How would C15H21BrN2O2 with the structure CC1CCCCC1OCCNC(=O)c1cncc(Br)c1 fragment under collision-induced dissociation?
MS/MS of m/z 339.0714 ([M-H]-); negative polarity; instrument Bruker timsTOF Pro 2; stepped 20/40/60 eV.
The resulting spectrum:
strong (>30%): 78.9193 [Br-] 155.9450 [C5H3BrN-] 339.0716 [C15H20BrN2O2-]
medium (5-30%): 111.0813 [C7H11O-] 224.9646 [C8H6BrN2O-]
weak (<5%): 113.0968 [C7H13O-]
CCS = 177.8
